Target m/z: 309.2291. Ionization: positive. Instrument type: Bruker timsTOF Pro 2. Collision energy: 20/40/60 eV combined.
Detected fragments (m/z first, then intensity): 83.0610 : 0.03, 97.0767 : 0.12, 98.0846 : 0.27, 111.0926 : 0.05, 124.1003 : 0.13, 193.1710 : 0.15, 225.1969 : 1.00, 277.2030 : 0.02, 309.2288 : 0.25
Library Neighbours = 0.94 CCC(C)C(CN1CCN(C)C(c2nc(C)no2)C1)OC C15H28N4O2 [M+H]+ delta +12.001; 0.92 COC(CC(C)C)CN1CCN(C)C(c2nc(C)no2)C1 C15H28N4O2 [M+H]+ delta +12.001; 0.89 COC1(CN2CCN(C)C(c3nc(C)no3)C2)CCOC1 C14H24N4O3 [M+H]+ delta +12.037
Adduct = [M+H]+
Candidate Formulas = C13H29FN4O3 (-1.8 ppm), C16H28N4O2 (+1.9 ppm), C9H25FN10O (+6.9 ppm); 11 CHNOPSFCl formulas within 10 ppm
Formula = C16H28N4O2
Precursor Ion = C16H29N4O2+
Name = 4-(2-cyclopentyl-2-methoxyethyl)-1-methyl-2-(3-methyl-1,2,4-oxadiazol-5-yl)piperazine
Smiles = COC(CN1CCN(C)C(c2nc(C)no2)C1)C1CCCC1
